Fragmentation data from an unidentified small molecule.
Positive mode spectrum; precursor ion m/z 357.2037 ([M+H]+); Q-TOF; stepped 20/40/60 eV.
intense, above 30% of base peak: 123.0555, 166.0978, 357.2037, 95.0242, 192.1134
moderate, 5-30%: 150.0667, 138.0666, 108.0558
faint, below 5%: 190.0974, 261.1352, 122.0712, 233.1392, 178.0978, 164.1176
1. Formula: C18H24N6O2
2. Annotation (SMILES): CCn1cc(C(=O)N2CCOC(c3ccnc(N4CCCC4)n3)C2)cn1
